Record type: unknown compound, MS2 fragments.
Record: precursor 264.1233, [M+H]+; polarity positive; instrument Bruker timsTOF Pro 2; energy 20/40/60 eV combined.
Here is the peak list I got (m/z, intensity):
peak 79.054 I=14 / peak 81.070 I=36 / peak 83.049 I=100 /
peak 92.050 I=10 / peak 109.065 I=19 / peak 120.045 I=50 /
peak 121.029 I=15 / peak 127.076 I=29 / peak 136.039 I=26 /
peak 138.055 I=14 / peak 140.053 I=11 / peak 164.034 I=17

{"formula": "C14H17NO4", "smiles": "O=C(CCC1CCOC1)Nc1cccc(C(=O)O)c1"}
